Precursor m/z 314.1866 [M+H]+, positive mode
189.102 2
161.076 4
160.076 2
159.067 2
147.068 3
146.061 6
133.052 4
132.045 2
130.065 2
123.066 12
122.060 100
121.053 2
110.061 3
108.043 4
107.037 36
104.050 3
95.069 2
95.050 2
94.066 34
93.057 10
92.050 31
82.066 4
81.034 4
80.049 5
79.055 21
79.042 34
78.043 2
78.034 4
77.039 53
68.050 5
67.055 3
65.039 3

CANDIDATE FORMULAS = C18H23N3O2 (+0.9 ppm), C11H23N9S (-1.2 ppm), C13H26F3N3S (-2.0 ppm), C14H29ClFNO3 (-8.5 ppm), C16H22F3N3 (+8.8 ppm); 26 CHNOPSFCl formulas within 10 ppm
FORMULA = C18H23N3O2
FRAGMENTS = 122.060 C7H8NO+; 107.037 C6H5NO+; 77.039 C6H5+
SMILES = COc1cccc(CN2CCC(Oc3ncccc3C)CC2)n1
INSTRUMENT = Bruker timsTOF Pro 2
COLLISION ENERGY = 60 eV
CCS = 178.6
